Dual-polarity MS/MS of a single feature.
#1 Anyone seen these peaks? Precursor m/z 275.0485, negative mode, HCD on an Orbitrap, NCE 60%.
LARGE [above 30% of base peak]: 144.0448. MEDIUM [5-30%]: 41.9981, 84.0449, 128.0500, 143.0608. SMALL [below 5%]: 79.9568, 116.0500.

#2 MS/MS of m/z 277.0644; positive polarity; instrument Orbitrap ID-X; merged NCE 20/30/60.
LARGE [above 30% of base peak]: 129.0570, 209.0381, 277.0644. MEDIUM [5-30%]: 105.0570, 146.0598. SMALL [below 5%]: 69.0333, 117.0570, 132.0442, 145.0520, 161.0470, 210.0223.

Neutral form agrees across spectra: 276.0558 from 275.0485 as [M-H]-, 276.0571 from 277.0644 as [M+H]+.
FORMULA	C13H12N2O3S
FRAGMENTS	from the [M-H]- precursor, 128.0500 C9H6N-; 84.0449 C4H6NO-; 41.9981 CNO-
SMILES	O=C(NS(=O)(=O)c1cccc2ncccc12)C1CC1
